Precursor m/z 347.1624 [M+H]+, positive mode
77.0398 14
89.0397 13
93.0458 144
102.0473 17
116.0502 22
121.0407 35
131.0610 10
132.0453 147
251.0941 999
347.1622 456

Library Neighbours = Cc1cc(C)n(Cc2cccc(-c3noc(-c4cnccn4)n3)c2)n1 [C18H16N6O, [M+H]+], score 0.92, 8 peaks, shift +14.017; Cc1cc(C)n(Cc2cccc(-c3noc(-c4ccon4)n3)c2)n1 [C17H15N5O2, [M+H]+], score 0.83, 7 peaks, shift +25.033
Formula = C19H18N6O
Rdbe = 14
Smiles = Cc1cnc(-c2nc(-c3cccc(Cn4nc(C)cc4C)c3)no2)cn1
Instrument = Bruker timsTOF Pro 2
Collision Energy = stepped 20/40/60 eV
Ccs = 192.3
